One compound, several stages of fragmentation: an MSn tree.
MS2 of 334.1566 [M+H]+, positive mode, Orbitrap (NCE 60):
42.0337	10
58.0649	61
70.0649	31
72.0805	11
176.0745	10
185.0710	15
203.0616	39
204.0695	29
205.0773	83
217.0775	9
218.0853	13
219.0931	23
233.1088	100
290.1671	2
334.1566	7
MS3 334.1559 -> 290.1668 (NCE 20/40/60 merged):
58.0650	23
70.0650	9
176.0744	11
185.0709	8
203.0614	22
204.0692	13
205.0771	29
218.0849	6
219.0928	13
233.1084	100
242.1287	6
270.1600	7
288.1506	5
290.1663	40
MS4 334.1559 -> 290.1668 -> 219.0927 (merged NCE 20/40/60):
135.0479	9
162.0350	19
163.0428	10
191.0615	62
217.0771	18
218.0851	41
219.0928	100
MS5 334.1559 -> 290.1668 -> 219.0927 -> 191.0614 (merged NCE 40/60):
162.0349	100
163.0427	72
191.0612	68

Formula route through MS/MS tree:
C17H21FN3O3+ -(CO2)-> C16H21FN3O+ -(C4H9N)-> C12H12FN2O+ -(C2H4)-> C10H8FN2O+
Formula:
C17H20FN3O3
Give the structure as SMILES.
CCn1cc(C(=O)O)c(=O)c2cc(F)c(N3CCN(C)CC3)cc21
Which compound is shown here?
Pefloxacin
